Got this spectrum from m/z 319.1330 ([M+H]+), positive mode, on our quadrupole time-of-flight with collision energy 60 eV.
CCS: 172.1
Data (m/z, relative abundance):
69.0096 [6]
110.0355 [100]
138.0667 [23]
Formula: C16H19ClN4O
Smiles: c1(Cl)ccc2c(c1)CCCCN2C(=O)c1nn(CC)nc1C
